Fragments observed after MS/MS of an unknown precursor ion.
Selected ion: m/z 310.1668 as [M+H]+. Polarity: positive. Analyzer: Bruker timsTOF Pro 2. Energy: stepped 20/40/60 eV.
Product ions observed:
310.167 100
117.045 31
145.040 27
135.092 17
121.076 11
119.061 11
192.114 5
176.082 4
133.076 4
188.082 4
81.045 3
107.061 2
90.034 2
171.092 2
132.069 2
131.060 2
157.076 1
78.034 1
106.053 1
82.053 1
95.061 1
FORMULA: C17H19N5O
SMILES: CN(CC1CCc2nccn2C1)C(=O)c1cccc2nccn12
